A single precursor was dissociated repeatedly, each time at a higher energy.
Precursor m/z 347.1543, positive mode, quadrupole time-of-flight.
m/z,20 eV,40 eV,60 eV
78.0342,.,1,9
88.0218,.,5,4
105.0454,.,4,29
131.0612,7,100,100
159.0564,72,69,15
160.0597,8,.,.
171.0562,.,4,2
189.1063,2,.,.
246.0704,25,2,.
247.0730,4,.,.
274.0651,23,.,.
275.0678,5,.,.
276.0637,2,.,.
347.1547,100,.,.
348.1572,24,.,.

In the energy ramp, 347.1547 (C17H23N4O2S+) starts as the base peak and 131.0612 (C8H7N2+) ends as it.
Ion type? [M+H]+. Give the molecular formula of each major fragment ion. 274.0651 C13H12N3O2S+; 246.0704 C12H12N3OS+; 159.0564 C9H7N2O+; 131.0612 C8H7N2+. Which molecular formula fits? C17H22N4O2S. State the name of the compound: 3-(2-{imidazo[1,2-a]pyridin-2-yl}acetyl)-N-methyl-N-(propan-2-yl)-1,3-thiazolidine-4-carboxamide. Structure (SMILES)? CC(C)N(C)C(=O)C1CSCN1C(=O)Cc1cn2ccccc2n1.
